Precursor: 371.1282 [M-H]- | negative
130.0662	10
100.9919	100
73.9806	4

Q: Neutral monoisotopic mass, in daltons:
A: 372.1353
Q: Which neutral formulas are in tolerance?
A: C19H21ClN4O2 (+0.5 ppm), C18H29O2PS2 (+2.2 ppm), C18H25ClO6 (+4.1 ppm), C16H22ClF5N2 (-9.9 ppm); 102 CHNOPSFCl formulas within 10 ppm
Q: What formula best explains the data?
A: C19H21ClN4O2
Q: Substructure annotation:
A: amide, alcohol, nitrile, benzene ring, pyrazole, aryl chloride
Q: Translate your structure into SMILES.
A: Cc1cc(C#N)cc(C)c1C(=O)NC1CC(Cn2cc(Cl)cn2)CC1O
Q: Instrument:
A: Bruker timsTOF Pro 2
Q: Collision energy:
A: 60 eV
Q: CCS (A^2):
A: 192.7
